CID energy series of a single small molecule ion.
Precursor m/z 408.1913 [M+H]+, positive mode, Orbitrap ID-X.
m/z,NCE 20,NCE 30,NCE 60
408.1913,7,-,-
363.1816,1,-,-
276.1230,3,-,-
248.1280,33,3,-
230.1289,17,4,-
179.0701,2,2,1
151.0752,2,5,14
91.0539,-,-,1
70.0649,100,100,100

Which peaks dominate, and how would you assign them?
248.1280 C14H18NO3+; 230.1289 C13H16N3O+; 151.0752 C9H11O2+; 70.0649 C4H8N+
Elemental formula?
C23H25N3O4
Molecular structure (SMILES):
COc1cc(CC(=O)N2CCCC2c2nc(-c3ccc(C)cc3)no2)cc(OC)c1
Identified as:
2-(3,5-DIMETHOXYPHENYL)-1-{2-[3-(4-METHYLPHENYL)-1,2,4-OXADIAZOL-5-YL]PYRROLIDIN-1-YL}ETHAN-1-ONE
